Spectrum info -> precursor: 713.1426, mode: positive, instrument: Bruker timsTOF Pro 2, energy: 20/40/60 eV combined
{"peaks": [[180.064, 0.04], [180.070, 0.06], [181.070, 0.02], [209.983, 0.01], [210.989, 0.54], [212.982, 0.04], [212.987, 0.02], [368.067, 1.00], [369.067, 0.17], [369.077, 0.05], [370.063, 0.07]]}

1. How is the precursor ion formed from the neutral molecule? [2M+Na]+
2. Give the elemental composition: C14H14F3N3O2S
